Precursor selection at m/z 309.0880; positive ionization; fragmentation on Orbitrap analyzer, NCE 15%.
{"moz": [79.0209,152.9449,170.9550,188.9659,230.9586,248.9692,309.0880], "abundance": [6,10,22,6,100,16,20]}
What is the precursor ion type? [M+Na]+. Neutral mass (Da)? 286.0987. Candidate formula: C12H18N2O4S. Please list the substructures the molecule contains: carboxylic acid; sulfonamide; piperidine. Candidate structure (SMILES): CC1CCCN(S(=O)(=O)c2cc(C(=O)O)n(C)c2)C1. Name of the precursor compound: 1-METHYL-4-[(3-METHYLPIPERIDIN-1-YL)SULFONYL]-1H-PYRROLE-2-CARBOXYLIC ACID.
